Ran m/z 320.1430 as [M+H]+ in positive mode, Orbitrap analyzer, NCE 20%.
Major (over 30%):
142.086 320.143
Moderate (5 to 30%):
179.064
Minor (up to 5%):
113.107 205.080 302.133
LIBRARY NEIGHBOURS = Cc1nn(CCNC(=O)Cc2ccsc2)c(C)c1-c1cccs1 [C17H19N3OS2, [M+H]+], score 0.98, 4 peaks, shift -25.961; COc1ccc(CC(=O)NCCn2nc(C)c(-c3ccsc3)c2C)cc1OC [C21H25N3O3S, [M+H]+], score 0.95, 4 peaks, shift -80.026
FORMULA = C16H21N3O2S
FRAGMENTS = 179.064 C9H11N2S+, 142.086 C7H12NO2+
SMILES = Cc1nn(CCNC(=O)C2CCOC2)c(C)c1-c1cccs1
